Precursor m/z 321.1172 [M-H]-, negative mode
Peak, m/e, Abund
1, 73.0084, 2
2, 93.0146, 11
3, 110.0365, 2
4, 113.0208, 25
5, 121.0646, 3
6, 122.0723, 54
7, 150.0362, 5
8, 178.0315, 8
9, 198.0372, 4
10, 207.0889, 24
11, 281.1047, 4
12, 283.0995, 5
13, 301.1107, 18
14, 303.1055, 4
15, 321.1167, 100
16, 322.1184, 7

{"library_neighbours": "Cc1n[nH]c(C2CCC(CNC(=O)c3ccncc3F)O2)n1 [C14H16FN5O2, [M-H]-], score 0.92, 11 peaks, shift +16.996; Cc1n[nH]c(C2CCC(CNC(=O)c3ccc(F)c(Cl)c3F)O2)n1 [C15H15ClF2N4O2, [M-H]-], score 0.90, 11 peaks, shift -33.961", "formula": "C15H16F2N4O2", "fragments": "207.0889 C9H11N4O2-; 122.0723 C6H8N3-; 113.0208 C6H3F2-", "smiles": "C(=O)(NCC1CCC(c2nc(C)n[nH]2)O1)c1cccc(F)c1F", "name": "2,3-difluoro-N-{[(2R,5S)-5-(3-methyl-1H-1,2,4-triazol-5-yl)oxolan-2-yl]methyl}benzamide", "instrument": "Bruker timsTOF Pro 2", "collision_energy": "stepped 20/40/60 eV", "ccs": "180.7"}
